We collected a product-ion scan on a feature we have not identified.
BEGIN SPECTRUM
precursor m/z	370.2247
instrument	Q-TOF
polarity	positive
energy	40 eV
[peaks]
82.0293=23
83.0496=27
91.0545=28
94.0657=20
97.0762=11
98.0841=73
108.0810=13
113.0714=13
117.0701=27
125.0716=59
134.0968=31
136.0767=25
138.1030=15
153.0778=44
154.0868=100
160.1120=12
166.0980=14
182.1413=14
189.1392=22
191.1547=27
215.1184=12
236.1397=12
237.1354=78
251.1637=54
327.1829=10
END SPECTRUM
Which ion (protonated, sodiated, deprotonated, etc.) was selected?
[M+H]+
Identify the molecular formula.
C20H27N5O2
Resolved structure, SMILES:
CN1CCN(C(=O)c2cn(C3CCOCC3)nn2)CC1Cc1ccccc1
